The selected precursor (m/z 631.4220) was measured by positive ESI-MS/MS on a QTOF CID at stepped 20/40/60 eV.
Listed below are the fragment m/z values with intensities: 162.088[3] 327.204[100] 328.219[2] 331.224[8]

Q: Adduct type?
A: [2M+Na]+
Q: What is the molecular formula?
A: C18H28N2O2
Q: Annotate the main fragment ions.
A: 327.204 C18H28N2NaO2+
Q: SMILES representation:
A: O=C(c1cccc(CN2CCC(CO)(C(C)C)C2)c1)N(C)C
